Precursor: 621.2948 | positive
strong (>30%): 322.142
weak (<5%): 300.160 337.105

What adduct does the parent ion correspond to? [2M+Na]+. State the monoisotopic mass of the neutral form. 299.1521. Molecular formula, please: C18H21NO3. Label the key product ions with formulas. 322.142 C18H21NNaO3+. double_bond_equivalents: 9. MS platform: Bruker timsTOF Pro 2. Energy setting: 20/40/60 eV combined. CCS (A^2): 246.1.
